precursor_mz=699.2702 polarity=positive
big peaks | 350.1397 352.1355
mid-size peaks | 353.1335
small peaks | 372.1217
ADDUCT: [2M+H]+
FORMULA: C16H20ClN5O2
INSTRUMENT: Bruker timsTOF Pro 2
COLLISION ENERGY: 20 eV
CCS: 240.8
